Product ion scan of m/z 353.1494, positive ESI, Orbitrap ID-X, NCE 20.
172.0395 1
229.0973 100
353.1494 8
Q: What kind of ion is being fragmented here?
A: [M+H]+
Q: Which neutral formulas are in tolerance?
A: C20H20N2O4 (-0.5 ppm), C13H20N8O2S (-2.5 ppm), C15H20F4N2O3 (+3.2 ppm), C13H22F6N2S (+3.8 ppm), C21H16N6 (-4.3 ppm); 37 CHNOPSFCl formulas within 5 ppm
Q: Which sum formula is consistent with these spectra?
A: C20H20N2O4
Q: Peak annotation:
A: 229.0973 C13H13N2O2+
Q: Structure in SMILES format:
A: COc1ccccc1OCCN(C)C(=O)c1cc(=O)[nH]c2ccccc12
